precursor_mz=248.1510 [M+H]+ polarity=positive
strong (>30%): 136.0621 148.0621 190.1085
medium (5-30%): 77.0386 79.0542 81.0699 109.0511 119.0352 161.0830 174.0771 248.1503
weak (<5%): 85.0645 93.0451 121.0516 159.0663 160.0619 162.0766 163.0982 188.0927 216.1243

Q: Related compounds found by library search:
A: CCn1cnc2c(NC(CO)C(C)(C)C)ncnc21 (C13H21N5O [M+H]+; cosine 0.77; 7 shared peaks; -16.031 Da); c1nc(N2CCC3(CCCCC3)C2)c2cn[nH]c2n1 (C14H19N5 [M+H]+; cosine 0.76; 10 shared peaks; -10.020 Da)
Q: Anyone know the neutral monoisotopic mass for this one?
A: 247.1433
Q: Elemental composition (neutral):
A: C12H17N5O
Q: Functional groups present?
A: methoxy; pyrazole; pyrimidine
Q: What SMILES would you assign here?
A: c12cn[nH]c1ncnc2NCCC1CC(OC)C1
Q: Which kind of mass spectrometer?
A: Bruker timsTOF Pro 2
Q: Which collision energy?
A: 40 eV
Q: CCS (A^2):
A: 155.9
